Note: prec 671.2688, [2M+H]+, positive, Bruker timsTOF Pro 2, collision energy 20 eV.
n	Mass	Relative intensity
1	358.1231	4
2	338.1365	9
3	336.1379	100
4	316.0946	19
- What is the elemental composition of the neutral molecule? C16H21N3O3S
